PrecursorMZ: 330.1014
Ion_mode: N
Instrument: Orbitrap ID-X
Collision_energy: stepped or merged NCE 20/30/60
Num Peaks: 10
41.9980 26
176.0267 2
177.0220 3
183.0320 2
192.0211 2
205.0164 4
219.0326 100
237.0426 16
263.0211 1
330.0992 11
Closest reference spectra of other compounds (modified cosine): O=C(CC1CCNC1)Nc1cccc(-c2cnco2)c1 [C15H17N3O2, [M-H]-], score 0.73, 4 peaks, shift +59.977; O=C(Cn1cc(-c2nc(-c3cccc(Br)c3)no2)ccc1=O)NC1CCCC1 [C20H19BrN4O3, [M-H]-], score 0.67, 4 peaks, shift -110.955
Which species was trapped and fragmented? [M-H]-
Formula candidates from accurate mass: C17H18ClN3O2 (-0.2 ppm), C12H15F2N5O4 (-1.6 ppm), C12H19Cl2N7 (+2.3 ppm), C11H22FNO7S (-4.3 ppm); 25 CHNOPSFCl formulas within 5 ppm
Which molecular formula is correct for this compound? C17H18ClN3O2
What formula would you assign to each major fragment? 219.0326 C11H8ClN2O-; 205.0164 C10H6ClN2O-; 41.9980 CNO-
Proposed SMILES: O=C(Cn1cnc(-c2ccc(Cl)cc2)cc1=O)NC1CCCC1
